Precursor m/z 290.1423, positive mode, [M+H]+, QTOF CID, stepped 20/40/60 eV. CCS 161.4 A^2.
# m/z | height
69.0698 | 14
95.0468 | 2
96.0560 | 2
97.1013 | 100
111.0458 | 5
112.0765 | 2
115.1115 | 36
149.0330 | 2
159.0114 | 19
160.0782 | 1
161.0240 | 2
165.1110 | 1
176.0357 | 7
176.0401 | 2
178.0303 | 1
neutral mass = 289.1348
formula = C13H23NO4S
groups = alcohol; sulfonamide; furan
smiles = Cc1cc(S(=O)(=O)NC(CCO)C(C)(C)C)c(C)o1
